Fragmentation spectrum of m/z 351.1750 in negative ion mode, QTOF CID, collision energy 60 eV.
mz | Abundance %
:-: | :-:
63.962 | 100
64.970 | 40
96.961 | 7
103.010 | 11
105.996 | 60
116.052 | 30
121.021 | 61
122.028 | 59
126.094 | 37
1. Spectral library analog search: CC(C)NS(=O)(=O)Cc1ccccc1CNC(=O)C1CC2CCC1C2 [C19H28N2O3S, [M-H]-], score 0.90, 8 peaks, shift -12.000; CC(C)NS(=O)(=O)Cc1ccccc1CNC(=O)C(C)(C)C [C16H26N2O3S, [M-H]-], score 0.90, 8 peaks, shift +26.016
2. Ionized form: [M-H]-
3. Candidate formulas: C18H28N2O3S (+0.6 ppm), C10H24N8O6 (+1.1 ppm), C17H33ClO3S (-4.6 ppm), C14H27F2N4O2P (-4.8 ppm), C18H28F4S (-7.1 ppm); 45 CHNOPSFCl formulas within 10 ppm
4. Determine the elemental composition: C18H28N2O3S
5. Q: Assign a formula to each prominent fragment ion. 122.028 C3H8NO2S-; 121.021 C3H7NO2S-; 105.996 C2H4NO2S-; 64.970 HO2S-; 63.962 O2S-
6. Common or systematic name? N-[(2-{[(propan-2-yl)sulfamoyl]methyl}phenyl)methyl]cyclohexanecarboxamide
7. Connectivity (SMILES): CC(C)NS(=O)(=O)Cc1ccccc1CNC(=O)C1CCCCC1
